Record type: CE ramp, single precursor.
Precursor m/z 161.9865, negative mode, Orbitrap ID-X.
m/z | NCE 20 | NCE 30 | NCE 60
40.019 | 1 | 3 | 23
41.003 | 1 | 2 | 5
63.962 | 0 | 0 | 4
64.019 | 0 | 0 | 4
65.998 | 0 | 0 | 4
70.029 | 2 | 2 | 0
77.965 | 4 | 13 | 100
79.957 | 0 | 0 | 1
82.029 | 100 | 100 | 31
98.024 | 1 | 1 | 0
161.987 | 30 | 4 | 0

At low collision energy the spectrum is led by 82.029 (C4H4NO-); at high energy, 77.965 (NO2S-) takes over.
ADDUCT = [M-H]-
FRAGMENTS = 82.029 C4H4NO-, 77.965 NO2S-, 40.019 C2H2N-
FORMULA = C4H5NO4S
CLASS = Organic acids and derivatives / Organic sulfuric acids and derivatives
SMILES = CC1=CC(=O)NS(=O)(=O)O1
NAME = Acesulfame
